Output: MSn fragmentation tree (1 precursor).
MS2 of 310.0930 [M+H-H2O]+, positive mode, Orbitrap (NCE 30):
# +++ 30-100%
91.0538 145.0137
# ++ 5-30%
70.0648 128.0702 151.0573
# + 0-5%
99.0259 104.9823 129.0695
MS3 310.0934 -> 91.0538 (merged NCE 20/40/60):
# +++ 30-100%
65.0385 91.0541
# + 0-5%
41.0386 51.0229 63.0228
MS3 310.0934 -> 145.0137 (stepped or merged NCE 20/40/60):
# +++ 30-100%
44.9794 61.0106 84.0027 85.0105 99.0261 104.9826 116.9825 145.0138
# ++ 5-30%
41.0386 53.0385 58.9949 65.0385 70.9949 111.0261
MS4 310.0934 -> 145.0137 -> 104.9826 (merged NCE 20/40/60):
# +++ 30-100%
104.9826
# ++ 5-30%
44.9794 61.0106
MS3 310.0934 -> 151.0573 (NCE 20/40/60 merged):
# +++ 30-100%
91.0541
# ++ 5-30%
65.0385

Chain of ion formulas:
C15H20NO2S2+ -(C8H13NO2S2)-> C7H7+
C15H20NO2S2+ -(C9H11NO2)-> C6H9S2+ -(C3H4)-> C3H5S2+
- Empirical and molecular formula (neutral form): C15H21NO3S2
- Give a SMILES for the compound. c1cccc(COCC(=O)NCC2(O)CSCCSC2)c1
